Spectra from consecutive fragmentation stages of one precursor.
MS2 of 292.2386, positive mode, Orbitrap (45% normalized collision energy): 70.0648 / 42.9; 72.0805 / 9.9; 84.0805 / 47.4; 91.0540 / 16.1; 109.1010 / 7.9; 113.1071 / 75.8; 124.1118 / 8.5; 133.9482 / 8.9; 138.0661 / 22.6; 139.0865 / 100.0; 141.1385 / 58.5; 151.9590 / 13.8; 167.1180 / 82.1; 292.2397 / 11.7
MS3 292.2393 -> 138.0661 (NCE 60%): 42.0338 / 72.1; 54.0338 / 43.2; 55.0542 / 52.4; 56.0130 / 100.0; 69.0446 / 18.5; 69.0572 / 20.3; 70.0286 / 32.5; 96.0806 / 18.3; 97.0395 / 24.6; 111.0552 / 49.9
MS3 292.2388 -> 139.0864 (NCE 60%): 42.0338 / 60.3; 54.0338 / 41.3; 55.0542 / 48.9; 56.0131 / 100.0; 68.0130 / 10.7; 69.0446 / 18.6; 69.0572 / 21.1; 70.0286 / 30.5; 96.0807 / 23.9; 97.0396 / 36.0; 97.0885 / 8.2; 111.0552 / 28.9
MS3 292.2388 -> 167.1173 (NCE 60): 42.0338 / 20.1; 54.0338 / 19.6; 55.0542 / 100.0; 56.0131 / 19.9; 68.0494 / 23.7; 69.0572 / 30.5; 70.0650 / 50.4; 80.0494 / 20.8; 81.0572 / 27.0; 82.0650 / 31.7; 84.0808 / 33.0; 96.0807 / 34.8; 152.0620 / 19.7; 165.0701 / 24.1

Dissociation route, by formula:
C17H30N3O+ -(C11H22)-> C6H8N3O+
C17H30N3O+ -(C10H19N)-> C7H11N2O+
C17H30N3O+ -(C8H15N)-> C9H15N2O+
Question: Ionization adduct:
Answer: [M+H]+
Question: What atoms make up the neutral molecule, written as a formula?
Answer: C17H29N3O
Question: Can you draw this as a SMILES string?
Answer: O=C(NCC12CCC(CC1)C2)N1CCC(N2CCCC2)C1
